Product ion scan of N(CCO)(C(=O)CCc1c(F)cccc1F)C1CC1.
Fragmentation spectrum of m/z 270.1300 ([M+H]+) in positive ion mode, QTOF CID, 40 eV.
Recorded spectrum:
141.0513 | 100 = C8H7F2+
121.0455 | 41
127.0358 | 38 = C7H5F2+
101.0389 | 29 = C8H5+
102.0917 | 27 = C5H12NO+
84.0810 | 15 = C5H10N+
